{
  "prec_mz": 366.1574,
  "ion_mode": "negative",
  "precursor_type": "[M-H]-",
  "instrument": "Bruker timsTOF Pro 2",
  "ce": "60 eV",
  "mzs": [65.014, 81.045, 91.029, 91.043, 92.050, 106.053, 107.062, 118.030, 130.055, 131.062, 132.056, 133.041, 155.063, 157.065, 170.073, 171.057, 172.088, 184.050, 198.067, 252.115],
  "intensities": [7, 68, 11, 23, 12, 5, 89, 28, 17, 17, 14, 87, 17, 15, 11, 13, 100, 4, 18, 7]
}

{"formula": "C19H21N5O3", "smiles": "Cc1nn(C)c(C)c1CC(=O)Nc1cccc(-n2ncc(C(=O)O)c2C)c1", "name": "5-methyl-1-{3-[2-(1,3,5-trimethyl-1H-pyrazol-4-yl)acetamido]phenyl}-1H-pyrazole-4-carboxylic acid"}
